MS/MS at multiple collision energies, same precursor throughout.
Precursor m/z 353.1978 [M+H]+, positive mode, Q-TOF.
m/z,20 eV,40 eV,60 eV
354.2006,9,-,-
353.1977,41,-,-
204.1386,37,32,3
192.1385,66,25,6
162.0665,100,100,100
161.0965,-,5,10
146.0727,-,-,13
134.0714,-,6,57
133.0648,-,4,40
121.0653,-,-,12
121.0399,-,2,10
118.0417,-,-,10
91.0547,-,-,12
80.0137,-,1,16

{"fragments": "204.1386 C13H18NO+; 192.1385 C12H18NO+; 162.0665 C8H8N3O+; 161.0965 C11H13O+; 146.0727 C8H8N3+; 134.0714 C7H8N3+; 133.0648 C9H9O+; 121.0653 C8H9O+", "formula": "C20H24N4O2", "smiles": "c1c(OC)cccc1C1CCN(Cc2nc3ccc(OC)nc3[nH]2)CC1"}
